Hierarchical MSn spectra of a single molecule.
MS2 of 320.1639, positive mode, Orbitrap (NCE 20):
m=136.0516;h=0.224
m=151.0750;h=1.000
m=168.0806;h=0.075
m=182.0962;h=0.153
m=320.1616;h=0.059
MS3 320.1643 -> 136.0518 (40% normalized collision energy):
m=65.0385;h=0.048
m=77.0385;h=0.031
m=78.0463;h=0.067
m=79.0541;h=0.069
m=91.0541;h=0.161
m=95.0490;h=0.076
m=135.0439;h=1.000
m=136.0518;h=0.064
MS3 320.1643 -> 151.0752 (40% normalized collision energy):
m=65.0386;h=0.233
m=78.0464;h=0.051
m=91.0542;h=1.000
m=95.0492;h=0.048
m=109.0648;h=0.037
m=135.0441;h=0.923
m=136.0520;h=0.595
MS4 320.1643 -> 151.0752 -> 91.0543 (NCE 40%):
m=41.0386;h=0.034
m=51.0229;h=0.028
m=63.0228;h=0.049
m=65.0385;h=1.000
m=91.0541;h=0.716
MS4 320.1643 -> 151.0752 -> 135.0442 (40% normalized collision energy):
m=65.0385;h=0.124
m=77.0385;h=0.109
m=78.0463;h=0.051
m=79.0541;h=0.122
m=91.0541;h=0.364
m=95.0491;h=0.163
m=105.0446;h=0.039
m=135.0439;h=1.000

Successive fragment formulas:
C21H22NO2+ -(C13H14N)-> C8H8O2+
C21H22NO2+ -(C12H11N)-> C9H11O2+ -(C2H4O2)-> C7H7+
C21H22NO2+ -(C12H11N)-> C9H11O2+ -(CH4)-> C8H7O2+
Name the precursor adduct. [M+H]+
Identify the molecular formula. C21H21NO2
Name: N-(2,3-dimethoxybenzyl)-1,2-dihydroacenaphthylen-5-amine
Give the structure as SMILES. COc1cccc(CNc2ccc3c4c(cccc24)CC3)c1OC
